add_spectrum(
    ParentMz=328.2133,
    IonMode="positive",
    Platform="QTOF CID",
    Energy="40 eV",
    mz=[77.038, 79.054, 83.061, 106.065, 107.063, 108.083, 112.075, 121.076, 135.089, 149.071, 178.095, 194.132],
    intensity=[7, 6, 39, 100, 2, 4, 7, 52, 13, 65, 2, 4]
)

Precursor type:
[M+H]+
Looking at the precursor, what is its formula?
C18H26N5O+
What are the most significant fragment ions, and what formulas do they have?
149.071 C8H9N2O+; 121.076 C7H9N2+; 112.075 C6H10NO+; 106.065 C7H8N+; 83.061 C4H7N2+; 77.038 C6H5+
Fragment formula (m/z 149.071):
C8H9N2O+
What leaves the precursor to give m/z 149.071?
C10H17N3
Identify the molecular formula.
C18H25N5O
functional_groups:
lactam; secondary amine; pyridine; imidazole
In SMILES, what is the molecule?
CCN1C(=O)CC(CNCc2cccnc2C)C1c1nccn1C
What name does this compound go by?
(4S,5R)-1-ethyl-5-(1-methyl-1H-imidazol-2-yl)-4-({[(2-methylpyridin-3-yl)methyl]amino}methyl)pyrrolidin-2-one
